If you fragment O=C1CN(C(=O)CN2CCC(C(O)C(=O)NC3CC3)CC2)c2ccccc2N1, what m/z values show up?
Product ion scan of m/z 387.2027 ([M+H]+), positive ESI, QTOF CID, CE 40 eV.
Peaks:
211.1453 999 C11H19N2O2+
126.0920 794 C7H12NO+
168.1031 190 C9H14NO2+
98.0972 81 C6H12N+
182.1182 63 C10H16NO2+
128.1079 47 C7H14NO+
108.0811 38 C7H10N+
302.1506 36 C16H20N3O3+
154.0871 35 C8H12NO2+
142.0866 26 C7H12NO2+
156.1028 24 C8H14NO2+
97.0654 23 C6H9O+
96.0812 23 C6H10N+
136.0764 22 C8H10NO+
